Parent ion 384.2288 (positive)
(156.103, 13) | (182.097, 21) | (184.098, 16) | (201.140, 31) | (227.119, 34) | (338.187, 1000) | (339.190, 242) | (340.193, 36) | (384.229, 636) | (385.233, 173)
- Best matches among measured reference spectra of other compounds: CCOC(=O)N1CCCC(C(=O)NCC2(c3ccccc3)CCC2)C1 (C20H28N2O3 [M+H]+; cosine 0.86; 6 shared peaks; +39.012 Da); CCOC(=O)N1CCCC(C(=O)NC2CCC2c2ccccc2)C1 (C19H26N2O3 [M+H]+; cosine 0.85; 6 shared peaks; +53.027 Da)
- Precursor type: [M+H]+
- Neutral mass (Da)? 383.2209
- Formula: C22H29N3O3
- Fragment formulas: 338.187 C20H24N3O2+, 227.119 C14H15N2O+, 201.140 C13H17N2+
- Which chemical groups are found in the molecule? amide; carbamate; benzene ring; indole; piperidine
- Structure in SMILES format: CCOC(=O)N1CCCC(C(=O)N2CCC(c3c[nH]c4ccccc34)CC2)C1
- Can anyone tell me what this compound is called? ethyl 3-[4-(1H-indol-3-yl)piperidine-1-carbonyl]piperidine-1-carboxylate
- Which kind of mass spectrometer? Bruker timsTOF Pro 2
- CE: 20 eV
- CCS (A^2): 199.6
